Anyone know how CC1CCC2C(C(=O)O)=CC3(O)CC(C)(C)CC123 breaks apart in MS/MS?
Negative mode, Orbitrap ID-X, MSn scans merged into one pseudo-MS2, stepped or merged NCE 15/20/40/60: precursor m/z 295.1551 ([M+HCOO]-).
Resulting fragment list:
30-100%:
249.1482 [C15H21O3-], 205.1591 [C14H21O-], 187.1489 [C14H19-]
0-5%:
189.1281 [C13H17O-], 159.1178 [C12H15-], 163.1127 [C11H15O-]
